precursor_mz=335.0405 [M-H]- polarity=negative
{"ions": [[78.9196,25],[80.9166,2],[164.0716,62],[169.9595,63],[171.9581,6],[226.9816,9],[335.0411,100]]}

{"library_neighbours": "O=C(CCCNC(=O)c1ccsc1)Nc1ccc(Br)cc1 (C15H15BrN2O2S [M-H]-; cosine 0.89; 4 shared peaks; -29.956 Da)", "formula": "C15H17BrN2O2", "smiles": "O=C(CNC(=O)C1CC=CCC1)Nc1ccccc1Br", "instrument": "Bruker timsTOF Pro 2", "collision_energy": "20 eV", "ccs": "170.8"}
